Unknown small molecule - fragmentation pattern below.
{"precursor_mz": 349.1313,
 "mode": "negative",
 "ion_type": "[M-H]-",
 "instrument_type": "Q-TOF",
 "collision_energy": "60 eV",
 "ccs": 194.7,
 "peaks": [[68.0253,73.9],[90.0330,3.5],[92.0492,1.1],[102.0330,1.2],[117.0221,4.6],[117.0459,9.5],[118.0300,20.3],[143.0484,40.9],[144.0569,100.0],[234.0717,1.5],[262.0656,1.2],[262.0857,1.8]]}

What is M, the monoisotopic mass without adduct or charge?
350.1379
PRECURSOR_FORMULA:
C19H17N4O3-
Annotate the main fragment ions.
144.0569 C8H6N3-, 143.0484 C10H7O-, 68.0253 C2H2N3-
m/z 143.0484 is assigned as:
C10H7O-
Assign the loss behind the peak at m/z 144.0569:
C11H11NO3
Based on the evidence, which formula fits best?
C19H18N4O3
Degrees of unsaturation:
13
Detected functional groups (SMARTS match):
ester; amide; benzene ring
Structure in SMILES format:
CCCOC(=O)c1ccc(NC(=O)c2ccc(-n3cncn3)cc2)cc1
